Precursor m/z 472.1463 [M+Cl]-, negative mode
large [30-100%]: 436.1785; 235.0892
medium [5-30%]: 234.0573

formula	C24H27N3O3S
groups	amide, lactam, thioether, benzene ring
smiles	Cc1cccc(C)c1NC(=O)CC1SC(=Nc2ccccc2)N(CC2CCCO2)C1=O
name	N-(2,6-dimethylphenyl)-2-[4-oxo-3-(oxolan-2-ylmethyl)-2-phenylimino-1,3-thiazolidin-5-yl]acetamide
instrument	Orbitrap ID-X
collision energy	NCE 20%
